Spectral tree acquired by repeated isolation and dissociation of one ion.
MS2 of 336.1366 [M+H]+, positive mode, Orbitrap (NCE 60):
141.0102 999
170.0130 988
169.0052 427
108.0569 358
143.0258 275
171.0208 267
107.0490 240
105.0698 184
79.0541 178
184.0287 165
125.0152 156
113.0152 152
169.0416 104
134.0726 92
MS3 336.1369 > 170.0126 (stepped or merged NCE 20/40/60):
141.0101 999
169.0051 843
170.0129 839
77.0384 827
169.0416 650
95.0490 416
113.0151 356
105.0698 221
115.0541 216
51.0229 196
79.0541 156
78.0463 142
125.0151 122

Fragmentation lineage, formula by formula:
C18H23ClNO3+ -(C10H16NO)-> C8H7ClO2+
Composition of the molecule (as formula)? C18H22ClNO3
Tentative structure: CCOc1c(CNCC(O)c2ccccc2)cc(Cl)cc1OC
